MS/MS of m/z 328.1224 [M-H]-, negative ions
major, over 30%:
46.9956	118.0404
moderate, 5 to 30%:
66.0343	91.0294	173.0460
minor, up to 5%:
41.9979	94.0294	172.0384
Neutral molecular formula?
C16H19N5OS
Which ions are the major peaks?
173.0460 C8H5N4O-, 118.0404 C6H4N3-, 91.0294 C5H3N2-, 66.0343 C4H4N-, 46.9956 CH3S-, 41.9979 CNO-
Molecule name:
4-(methylsulfanyl)-2-(1H-pyrrol-1-yl)-N-([1,2,4]triazolo[4,3-a]pyridin-3-ylmethyl)butanamide
Structure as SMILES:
CSCCC(C(=O)NCc1nnc2ccccn12)n1cccc1
Which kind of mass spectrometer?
Orbitrap ID-X
Energy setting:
NCE 60
